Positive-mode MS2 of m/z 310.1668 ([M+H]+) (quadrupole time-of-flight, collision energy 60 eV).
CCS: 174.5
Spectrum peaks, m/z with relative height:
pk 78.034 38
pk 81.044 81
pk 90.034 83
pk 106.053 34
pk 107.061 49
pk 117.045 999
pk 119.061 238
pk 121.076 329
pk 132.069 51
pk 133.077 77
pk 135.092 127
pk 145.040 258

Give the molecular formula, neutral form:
C17H19N5O
What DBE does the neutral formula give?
11
Annotated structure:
c1cn2c(C(=O)N(C)CC3CCc4nccn4C3)cccc2n1
Compound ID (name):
N-({5H,6H,7H,8H-imidazo[1,2-a]pyridin-6-yl}methyl)-N-methylimidazo[1,2-a]pyridine-5-carboxamide
